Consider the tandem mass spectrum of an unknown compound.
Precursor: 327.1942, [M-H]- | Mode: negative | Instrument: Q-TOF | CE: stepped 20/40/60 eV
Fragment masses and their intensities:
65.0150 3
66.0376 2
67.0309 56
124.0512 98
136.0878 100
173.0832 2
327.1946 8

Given [M-H]-, one obtains M = 327.1942 + 1.0073 = 328.2015 Da.
Elemental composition C17H24N6O (+1.0 ppm, RDBE 9), picked from 25 formulas within 10 ppm.
My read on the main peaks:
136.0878 C7H10N3-, loss of C10H13N3O
124.0512 C5H6N3O-, loss of C12H17N3
67.0309 C3H3N2-, loss of C14H20N4O
Bond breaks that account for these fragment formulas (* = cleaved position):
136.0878 *N(*)c1ccnc(C(C)C)n1
124.0512 *n1ccc(C(=O)NC)n1
67.0309 *c1ccn(*)n1
Answer: C17H24N6O, CNC(=O)c1ccn(C2CCCN(c3ccnc(C(C)C)n3)C2)n1
Any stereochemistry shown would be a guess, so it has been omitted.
